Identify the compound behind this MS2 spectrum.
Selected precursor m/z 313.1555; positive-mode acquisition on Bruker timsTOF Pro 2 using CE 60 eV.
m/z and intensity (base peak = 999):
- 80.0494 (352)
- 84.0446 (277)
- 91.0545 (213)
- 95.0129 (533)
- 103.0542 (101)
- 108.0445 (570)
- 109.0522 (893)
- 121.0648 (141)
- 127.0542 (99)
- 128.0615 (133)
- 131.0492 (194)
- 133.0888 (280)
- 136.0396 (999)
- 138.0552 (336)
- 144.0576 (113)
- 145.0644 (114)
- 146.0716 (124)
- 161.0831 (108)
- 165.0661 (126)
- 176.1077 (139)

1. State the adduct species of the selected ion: [M+H]+
2. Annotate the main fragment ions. 138.0552 C7H8NO2+; 136.0396 C7H6NO2+; 133.0888 C9H11N+; 109.0522 C6H7NO+; 108.0445 C6H6NO+; 91.0545 C7H7+; 84.0446 C4H6NO+; 80.0494 C5H6N+
3. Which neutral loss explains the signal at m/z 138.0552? C11H13NO
4. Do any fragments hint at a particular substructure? 91.0545 = benzyl/tropylium
5. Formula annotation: C18H20N2O3
6. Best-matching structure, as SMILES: O=C(c1ccc(=O)n(C)c1)N1CCCC1c1cccc(OC)c1
